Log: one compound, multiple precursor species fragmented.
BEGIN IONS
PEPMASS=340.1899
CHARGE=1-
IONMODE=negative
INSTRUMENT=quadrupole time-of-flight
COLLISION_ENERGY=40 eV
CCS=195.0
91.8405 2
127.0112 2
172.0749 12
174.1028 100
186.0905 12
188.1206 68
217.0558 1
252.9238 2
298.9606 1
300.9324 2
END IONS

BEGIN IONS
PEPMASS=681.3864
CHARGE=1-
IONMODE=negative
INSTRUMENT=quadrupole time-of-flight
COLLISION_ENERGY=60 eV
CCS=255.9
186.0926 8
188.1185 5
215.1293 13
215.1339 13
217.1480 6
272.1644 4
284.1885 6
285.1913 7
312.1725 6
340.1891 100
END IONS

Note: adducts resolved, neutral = 341.1972 from 340.1899 as [M-H]-, 341.1968 from 681.3864 as [2M-H]-.
Question: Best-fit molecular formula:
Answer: C17H23N7O
Question: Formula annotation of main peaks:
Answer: from the [2M-H]- precursor, 340.1891 C17H22N7O-; 217.1480 C12H17N4-; 215.1293 C12H15N4-; 188.1185 C11H14N3-
Question: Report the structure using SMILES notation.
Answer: Cc1c(C(=O)N2CC(c3nc(C4CC4)n[nH]3)C(C3CC3)C2)nnn1C
